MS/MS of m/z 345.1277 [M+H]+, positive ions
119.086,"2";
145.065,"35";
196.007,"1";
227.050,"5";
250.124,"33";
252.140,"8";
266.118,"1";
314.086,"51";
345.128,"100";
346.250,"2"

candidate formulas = C18H20N2O3S (+2.8 ppm), C12H21N6O2PS (+5.8 ppm), C10H17ClN10O2 (-5.9 ppm), C12H20ClF3N4O2 (-6.6 ppm), C9H19F2N6O4P (+8.9 ppm); 82 CHNOPSFCl formulas within 10 ppm
formula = C18H20N2O3S
fragments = 314.086 C17H16NO3S+, 252.140 C17H18NO+, 250.124 C17H16NO+, 145.065 C10H9O+
smiles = C1CCc2cc(C(=O)Nc3ccc(S(=O)(=O)NC)c(C)c3)ccc21
name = N-[3-methyl-4-(methylsulfamoyl)phenyl]-2,3-dihydro-1H-indene-5-carboxamide
instrument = Bruker timsTOF Pro 2
collision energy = 20 eV
ccs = 190.6
